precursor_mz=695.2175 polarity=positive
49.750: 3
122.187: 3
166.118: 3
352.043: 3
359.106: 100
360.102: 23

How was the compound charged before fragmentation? [2M+Na]+
What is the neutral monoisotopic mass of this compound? 336.1144
Which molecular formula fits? C16H20N2O4S
Which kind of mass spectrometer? Bruker timsTOF Pro 2
CE: 60 eV
Collision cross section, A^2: 267.1
